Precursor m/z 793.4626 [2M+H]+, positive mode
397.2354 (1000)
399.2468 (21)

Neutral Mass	396.2274
Formula	C21H28N6O2
Fragments	397.2354 C21H29N6O2+
Rdbe	11
Instrument	Bruker timsTOF Pro 2
Collision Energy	20 eV
Ccs	269.5
